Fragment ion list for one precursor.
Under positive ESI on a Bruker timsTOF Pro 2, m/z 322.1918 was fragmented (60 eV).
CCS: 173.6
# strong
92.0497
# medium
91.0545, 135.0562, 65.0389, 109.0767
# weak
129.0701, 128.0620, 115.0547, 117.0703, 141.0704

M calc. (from [M+H]+): 322.1918 - 1.0073 = 321.1845 Da
Even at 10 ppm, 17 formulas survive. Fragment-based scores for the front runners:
C20H23N3O +1.3 ppm, 100%
C17H24FN3O2 -2.3 ppm, 100%
C18H28NO2P -3.9 ppm, 96%
C13H20FN9 +6.1 ppm, 100%
C17H27N3OS -9.2 ppm, 100%
The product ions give C20H23N3O and C13H20FN9 the same support; formula: C20H23N3O (+1.3 ppm, RDBE 11).
What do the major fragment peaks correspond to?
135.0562 C7H7N2O+, loss of C13H17N
129.0701 C10H9+, loss of C10H15N3O
128.0620 C10H8+, loss of C10H16N3O
109.0767 C6H9N2+, loss of C14H15NO
92.0497 C6H6N+, loss of C14H18N2O
91.0545 C7H7+, loss of C13H17N3O
Fragment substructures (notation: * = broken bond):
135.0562 *C(=O)NCc1ccccn1
109.0767 *NCc1ccccn1
92.0497 *Cc1ccccn1
Final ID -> C12(c3ccccc3)CCCCC1CN2C(=O)NCc1ccccn1 | C20H23N3O
